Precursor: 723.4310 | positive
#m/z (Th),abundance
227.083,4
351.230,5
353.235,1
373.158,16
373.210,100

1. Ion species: [2M+Na]+
2. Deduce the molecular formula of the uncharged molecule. C19H30N2O4
3. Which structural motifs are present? amide; piperidine; morpholine
4. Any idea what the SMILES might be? CC1CN(C(=O)C2CCCN(C(=O)C3CC3)C2)CC2(CCCOC2)O1
5. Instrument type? Bruker timsTOF Pro 2
6. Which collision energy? 20 eV
7. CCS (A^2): 256.4
